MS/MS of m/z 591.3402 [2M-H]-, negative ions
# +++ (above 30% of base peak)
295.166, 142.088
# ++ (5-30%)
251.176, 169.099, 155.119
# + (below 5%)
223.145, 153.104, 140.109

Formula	C15H24N2O4
Fragments	295.166 C15H23N2O4-, 251.176 C14H23N2O2-, 142.088 C7H12NO2-
Smiles	O=C(O)CC1CCN(C(=O)CN2CCCCCC2=O)CC1
Name	2-{1-[2-(2-oxoazepan-1-yl)acetyl]piperidin-4-yl}acetic acid
Instrument	Bruker timsTOF Pro 2
Collision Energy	60 eV
Ccs	235.2
